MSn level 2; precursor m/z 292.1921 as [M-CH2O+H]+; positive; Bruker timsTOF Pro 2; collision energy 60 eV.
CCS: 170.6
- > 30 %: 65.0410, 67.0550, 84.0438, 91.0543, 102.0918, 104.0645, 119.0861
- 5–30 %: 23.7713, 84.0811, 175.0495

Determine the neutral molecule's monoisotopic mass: 321.1940
Candidate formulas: C11H27N7O2S (+2.2 ppm), C18H27NO4 (+4.3 ppm), C16H29F2NOS (+5.0 ppm), C13H28ClN5O2 (+7.0 ppm), C15H29ClFN3O (-9.1 ppm); 17 CHNOPSFCl formulas within 10 ppm
Formula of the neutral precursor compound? C18H27NO4
Putative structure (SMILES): COC1CC(CO)N(C(=O)CCOc2cc(C)cc(C)c2C)C1
